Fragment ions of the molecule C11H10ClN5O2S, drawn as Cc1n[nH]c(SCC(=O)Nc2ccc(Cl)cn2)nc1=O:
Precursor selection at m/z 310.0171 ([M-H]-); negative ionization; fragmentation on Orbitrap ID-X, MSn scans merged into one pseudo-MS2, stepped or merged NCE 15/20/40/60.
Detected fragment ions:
# strong [>30%]
97.9705 152.0020 182.0028 [C6H4N3O2S-] 236.0341
# medium [5-30%]
41.0143 41.9983 [CNO-] 57.9755 [CNS-] 72.9752 [C2HOS-] 110.0360 [C4H4N3O-] 114.0020 116.0255 127.0066 [C5H4ClN2-] 140.9765 310.0164 [C11H9ClN5O2S-]
# weak [<5%]
40.0065 66.0097 [C2N3-]
